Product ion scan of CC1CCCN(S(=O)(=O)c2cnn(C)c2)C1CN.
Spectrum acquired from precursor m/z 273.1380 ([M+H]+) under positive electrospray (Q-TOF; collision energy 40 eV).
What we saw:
big peaks (30-100%): 145.007 | mid-size peaks (5-30%): 97.040 98.096 96.081 | small peaks (0-5%): 147.002 112.113 81.045 110.096 95.086 83.061
